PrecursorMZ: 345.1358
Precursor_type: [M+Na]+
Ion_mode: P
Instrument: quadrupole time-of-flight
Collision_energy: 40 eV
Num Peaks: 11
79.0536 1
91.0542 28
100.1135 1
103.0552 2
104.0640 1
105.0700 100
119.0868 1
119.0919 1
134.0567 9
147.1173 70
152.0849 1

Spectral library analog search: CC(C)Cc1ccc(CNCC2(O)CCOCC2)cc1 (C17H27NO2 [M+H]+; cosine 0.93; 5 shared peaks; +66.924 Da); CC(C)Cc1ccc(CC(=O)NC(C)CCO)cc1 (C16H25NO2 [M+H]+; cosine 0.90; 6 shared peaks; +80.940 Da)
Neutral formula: C15H22N4O2S
Identify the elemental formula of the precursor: C15H22N4NaO2S+
Main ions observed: 147.1173 C11H15+; 105.0700 C8H9+; 91.0542 C7H7+
Telltale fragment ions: 91.0542 = benzyl/tropylium
SMILES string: C(C)(C)Cc1ccc(CS(=O)(=O)C(C)c2nnnn2C)cc1
